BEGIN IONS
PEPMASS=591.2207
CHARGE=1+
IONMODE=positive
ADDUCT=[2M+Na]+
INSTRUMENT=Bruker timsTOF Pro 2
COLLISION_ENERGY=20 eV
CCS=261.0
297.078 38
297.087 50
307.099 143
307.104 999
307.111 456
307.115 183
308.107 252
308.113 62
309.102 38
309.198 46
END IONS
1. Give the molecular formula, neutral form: C16H16N2O3
